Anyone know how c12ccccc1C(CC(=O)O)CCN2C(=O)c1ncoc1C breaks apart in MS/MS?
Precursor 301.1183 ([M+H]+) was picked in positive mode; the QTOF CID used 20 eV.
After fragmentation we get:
[110.0242, 55%] C5H4NO2+|[130.0656, 14%] C9H8N+|[132.0812, 22%] C9H10N+|[174.0923, 7%] C11H12NO+|[239.0818, 54%] C14H11N2O2+|[241.0976, 100%] C14H13N2O2+|[283.1085, 28%] C16H15N2O3+|[301.1190, 26%] C16H17N2O4+
Collision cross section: 162.0
